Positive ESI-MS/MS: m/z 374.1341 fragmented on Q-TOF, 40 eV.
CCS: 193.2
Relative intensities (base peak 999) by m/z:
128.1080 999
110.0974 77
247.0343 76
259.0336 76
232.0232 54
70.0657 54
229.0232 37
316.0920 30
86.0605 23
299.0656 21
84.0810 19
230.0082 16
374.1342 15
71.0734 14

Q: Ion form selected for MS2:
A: [M+H]+
Q: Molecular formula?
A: C19H20FN3O2S
Q: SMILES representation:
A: c12sc(-c3ccc(F)cc3)cc1nc(CN1CC(C)OC(C)C1)[nH]c2=O
